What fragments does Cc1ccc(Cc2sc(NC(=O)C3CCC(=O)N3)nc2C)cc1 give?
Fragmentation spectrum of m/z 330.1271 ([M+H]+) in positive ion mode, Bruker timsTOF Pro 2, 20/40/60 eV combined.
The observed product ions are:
84.0444 ... 241 "C4H6NO+", 105.0703 ... 483 "C8H9+", 219.0955 ... 1000 "C12H15N2S+", 221.0928 ... 68, 257.1109 ... 478 "C15H17N2S+", 285.1064 ... 794 "C16H17N2OS+", 287.1043 ... 57, 330.1281 ... 760 "C17H20N3O2S+"
